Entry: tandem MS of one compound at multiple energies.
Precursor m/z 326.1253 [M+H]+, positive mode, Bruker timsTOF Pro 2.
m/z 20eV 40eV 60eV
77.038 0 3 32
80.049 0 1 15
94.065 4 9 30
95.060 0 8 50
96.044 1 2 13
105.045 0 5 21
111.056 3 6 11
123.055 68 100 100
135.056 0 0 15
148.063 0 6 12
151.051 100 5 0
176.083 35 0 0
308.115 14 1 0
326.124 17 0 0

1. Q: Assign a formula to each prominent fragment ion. 308.115 C16H14N5O2+; 176.083 C9H10N3O+; 123.055 C6H7N2O+; 111.056 C5H7N2O+; 105.045 C6H5N2+; 95.060 C5H7N2+; 94.065 C6H8N+; 77.038 C6H5+
2. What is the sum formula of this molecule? C16H15N5O3
3. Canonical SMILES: C(c1nc(CC(=O)Nc2ccccc2)no1)n1nc(C)ccc1=O
